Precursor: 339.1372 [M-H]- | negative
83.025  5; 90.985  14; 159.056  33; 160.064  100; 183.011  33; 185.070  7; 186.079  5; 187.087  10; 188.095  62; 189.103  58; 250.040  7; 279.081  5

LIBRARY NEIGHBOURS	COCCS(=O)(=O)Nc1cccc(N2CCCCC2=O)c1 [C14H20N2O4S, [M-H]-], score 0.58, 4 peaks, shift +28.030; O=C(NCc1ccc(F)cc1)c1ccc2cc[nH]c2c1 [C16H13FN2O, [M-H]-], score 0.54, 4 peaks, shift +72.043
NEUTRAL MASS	340.1457
FORMULA	C16H24N2O4S
FRAGMENTS	189.103 C11H13N2O-, 188.095 C11H12N2O-, 183.011 C8H7O3S-, 160.064 C9H8N2O-, 159.056 C9H7N2O-
SMILES	CCN1C(=O)CCc2cc(NS(=O)(=O)CCOC(C)C)ccc21
INSTRUMENT	Orbitrap ID-X
COLLISION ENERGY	NCE 60
